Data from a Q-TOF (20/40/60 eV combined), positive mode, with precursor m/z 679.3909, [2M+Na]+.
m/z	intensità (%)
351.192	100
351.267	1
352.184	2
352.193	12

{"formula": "C17H24N6O"}
